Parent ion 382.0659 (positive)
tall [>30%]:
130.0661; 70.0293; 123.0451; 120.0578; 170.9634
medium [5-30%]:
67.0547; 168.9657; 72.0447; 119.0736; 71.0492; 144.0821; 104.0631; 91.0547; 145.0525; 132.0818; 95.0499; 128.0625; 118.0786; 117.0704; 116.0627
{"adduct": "[M+H]+", "neutral_mass": "381.0576", "formula": "C17H20BrNO4", "diagnostic_ions": "91.0547 = benzyl/tropylium", "smiles": "O=C(O)CC1(CC(=O)N2CCOC(c3ccc(Br)cc3)C2)CC1", "instrument": "Bruker timsTOF Pro 2", "collision_energy": "60 eV", "ccs": "183.2"}
